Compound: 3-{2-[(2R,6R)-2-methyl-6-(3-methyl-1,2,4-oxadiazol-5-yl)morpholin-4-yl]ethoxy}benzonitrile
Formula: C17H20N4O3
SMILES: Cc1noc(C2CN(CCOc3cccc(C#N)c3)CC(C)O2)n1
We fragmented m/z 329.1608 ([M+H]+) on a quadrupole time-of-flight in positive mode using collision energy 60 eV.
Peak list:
82.065, 32 [C5H8N+]
84.081, 20 [C5H10N+]
91.055, 95 [C7H7+]
96.081, 13 [C6H10N+]
101.039, 14 [C8H5+]
102.034, 100 [C7H4N+]
116.050, 98 [C8H6N+]
117.058, 42 [C8H7N+]
118.066, 74 [C8H8N+]
119.050, 21 [C8H7O+]
128.051, 33 [C9H6N+]
146.061, 43 [C9H8NO+]
CCS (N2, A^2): 189.9
